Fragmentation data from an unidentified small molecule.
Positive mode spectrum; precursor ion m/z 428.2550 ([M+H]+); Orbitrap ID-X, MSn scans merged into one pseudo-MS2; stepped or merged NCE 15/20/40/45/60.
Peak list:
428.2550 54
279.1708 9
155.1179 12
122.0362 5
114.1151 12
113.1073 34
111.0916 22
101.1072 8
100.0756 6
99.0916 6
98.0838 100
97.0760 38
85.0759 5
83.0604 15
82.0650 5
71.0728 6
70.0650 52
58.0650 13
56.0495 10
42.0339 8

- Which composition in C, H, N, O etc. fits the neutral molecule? C24H33N3O4
- Which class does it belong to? Phenol ethers / Anisoles
- Output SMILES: COc1ccccc1OCC(O)CN1CCN(CC(=O)Nc2c(C)cccc2C)CC1
- Compound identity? ranolazine
